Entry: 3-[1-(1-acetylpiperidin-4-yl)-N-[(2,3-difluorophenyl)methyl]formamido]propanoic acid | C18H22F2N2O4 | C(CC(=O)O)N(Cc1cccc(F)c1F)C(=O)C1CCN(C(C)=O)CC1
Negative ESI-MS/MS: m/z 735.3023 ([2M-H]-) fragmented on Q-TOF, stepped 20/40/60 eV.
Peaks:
214.0685 11 C10H10F2NO2-
233.1092 6 C13H14FN2O-
253.1160 2 C13H15F2N2O-
275.1201 13 C15H16FN2O2-
295.1262 42 C15H17F2N2O2-
367.1474 100 C18H21F2N2O4-
